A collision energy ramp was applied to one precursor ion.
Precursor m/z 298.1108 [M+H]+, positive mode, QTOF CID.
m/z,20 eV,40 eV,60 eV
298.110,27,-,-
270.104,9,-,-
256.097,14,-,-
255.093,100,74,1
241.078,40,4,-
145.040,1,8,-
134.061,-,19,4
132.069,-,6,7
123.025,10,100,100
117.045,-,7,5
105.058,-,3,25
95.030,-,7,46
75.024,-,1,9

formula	C15H12FN5O
smiles	Cn1nnnc1-c1cccc(NC(=O)c2ccccc2F)c1
